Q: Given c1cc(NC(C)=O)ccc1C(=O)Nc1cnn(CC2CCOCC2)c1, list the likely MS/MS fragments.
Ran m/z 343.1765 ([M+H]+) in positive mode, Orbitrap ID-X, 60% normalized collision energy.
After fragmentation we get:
ms2:
  41.0384: 0.18  # C3H5+
  43.0177: 0.25  # C2H3O+
  43.0540: 0.05  # C3H7+
  53.0383: 0.05  # C4H5+
  55.0540: 0.14  # C4H7+
  57.0332: 0.20  # C3H5O+
  69.0695: 0.74  # C5H9+
  79.0539: 0.30  # C6H7+
  81.0695: 0.45  # C6H9+
  94.0648: 0.12  # C6H8N+
  99.0801: 0.44  # C6H11O+
  120.0441: 1.00  # C7H6NO+
  121.0282: 0.24
  136.0756: 0.08  # C8H10NO+
  162.0548: 0.65  # C9H8NO2+
  187.0744: 0.04
